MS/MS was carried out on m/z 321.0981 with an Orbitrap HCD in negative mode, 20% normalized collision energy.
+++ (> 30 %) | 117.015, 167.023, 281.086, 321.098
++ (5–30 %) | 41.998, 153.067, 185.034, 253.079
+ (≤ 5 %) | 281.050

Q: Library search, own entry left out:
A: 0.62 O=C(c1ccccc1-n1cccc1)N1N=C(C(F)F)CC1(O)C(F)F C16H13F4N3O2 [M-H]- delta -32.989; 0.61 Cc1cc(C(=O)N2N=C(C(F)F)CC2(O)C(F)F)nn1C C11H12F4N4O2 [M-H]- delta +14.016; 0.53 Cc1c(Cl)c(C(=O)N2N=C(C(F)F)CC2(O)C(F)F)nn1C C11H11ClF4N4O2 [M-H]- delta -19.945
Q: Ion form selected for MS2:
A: [M-H]-
Q: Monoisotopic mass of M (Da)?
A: 322.1053
Q: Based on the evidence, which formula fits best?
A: C12H14F4N4O2
Q: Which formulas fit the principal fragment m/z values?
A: 281.086 C12H11F2N4O2-, 167.023 C5H3F4N2-, 41.998 CNO-
Q: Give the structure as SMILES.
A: O=C(Cn1nc(C)cc1C)N1N=C(C(F)F)CC1(O)C(F)F
Q: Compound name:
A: 3,5-bis(difluoromethyl)-1-[(3,5-dimethyl-1H-pyrazol-1-yl)acetyl]-4,5-dihydro-1H-pyrazol-5-ol
